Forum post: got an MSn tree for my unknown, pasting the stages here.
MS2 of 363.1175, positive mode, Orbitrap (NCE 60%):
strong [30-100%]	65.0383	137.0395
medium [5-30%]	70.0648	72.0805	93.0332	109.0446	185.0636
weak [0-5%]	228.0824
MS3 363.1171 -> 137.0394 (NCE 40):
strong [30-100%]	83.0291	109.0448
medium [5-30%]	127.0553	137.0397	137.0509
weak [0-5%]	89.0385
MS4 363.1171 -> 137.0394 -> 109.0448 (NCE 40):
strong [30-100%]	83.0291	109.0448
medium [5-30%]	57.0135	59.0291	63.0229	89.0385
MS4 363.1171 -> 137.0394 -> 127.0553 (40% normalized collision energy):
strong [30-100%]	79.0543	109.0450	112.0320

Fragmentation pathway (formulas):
C18H20FN2O3S+ -(C10H14N2O2S)-> C8H6FO+ -(CO)-> C7H6F+
Q: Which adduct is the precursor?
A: [M+H]+
Q: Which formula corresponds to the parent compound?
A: C18H19FN2O3S
Q: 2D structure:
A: Cc1cc(C(=O)Nc2ccc(S(=O)(=O)N3CCCC3)cc2)ccc1F
